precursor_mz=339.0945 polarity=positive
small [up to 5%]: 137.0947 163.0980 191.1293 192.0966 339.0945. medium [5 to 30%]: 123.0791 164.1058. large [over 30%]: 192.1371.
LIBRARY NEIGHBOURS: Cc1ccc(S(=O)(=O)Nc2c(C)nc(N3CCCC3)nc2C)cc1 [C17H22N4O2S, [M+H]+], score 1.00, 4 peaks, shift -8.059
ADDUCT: [M+H]+
CANDIDATE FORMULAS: C14H18N4O2S2 (+0.3 ppm), C11H19N2O8P (-2.0 ppm), C12H19ClN2O7 (-2.5 ppm), C8H15ClF4N6O2 (-2.6 ppm), C8H16Cl2N10O (-4.0 ppm); 55 CHNOPSFCl formulas within 5 ppm
FORMULA: C14H18N4O2S2
RDBE: 8
GROUPS: sulfonamide; pyrrolidine; thiophene; pyrimidine
SMILES: Cc1nc(N2CCCC2)nc(C)c1NS(=O)(=O)c1cccs1
INSTRUMENT: Orbitrap ID-X
COLLISION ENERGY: 45% (normalized)
